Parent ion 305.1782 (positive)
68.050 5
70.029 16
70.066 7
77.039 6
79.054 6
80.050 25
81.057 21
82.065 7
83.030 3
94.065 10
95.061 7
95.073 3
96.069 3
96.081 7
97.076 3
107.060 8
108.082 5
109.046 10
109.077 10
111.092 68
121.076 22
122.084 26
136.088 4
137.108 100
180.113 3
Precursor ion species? [M+H]+. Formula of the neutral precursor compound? C16H21FN4O. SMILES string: Cc1nn(C)c(C)c1C(C)NC(=O)NCc1cccc(F)c1. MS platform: Bruker timsTOF Pro 2. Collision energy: 60 eV. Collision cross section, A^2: 167.6.
